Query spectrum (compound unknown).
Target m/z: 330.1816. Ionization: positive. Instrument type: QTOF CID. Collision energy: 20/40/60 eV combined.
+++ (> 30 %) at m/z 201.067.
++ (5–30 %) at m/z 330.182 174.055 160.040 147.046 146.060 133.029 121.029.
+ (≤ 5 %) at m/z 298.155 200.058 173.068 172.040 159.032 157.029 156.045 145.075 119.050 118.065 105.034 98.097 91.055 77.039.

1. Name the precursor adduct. [M+H]+
2. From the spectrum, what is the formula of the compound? C18H23N3O3
3. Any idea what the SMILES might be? c1(C(=O)N2CCCC(OC)CC2)ccccc1Oc1cnn(C)c1
